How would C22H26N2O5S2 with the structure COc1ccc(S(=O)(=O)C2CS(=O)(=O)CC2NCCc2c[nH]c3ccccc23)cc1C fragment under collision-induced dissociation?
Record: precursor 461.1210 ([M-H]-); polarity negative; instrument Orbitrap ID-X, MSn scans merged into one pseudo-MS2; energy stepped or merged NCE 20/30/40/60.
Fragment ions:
strong (>30%): 63.9620 185.0265 185.1073
medium (5-30%): 64.9695 106.0420 121.0654 122.0368 129.0578 170.0035 211.0419
weak (<5%): 78.9851 107.0496 130.0657 131.0497 132.0575 159.0916 461.1185
